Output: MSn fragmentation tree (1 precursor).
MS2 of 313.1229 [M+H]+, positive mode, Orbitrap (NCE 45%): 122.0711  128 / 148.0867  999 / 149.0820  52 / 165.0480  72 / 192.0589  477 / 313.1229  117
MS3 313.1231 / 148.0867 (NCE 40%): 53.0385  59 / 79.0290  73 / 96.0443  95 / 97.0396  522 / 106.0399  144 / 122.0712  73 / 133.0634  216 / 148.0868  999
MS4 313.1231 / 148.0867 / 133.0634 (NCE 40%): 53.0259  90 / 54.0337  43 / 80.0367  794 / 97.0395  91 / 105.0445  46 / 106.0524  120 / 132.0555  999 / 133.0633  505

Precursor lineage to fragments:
C15H17N6S+, minus C7H7N3S gives C8H10N3+, minus CH3 gives C7H7N3+
What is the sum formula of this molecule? C15H16N6S. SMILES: c1(N2CCN(c3ncnc4c(C)csc34)CC2)ncccn1.
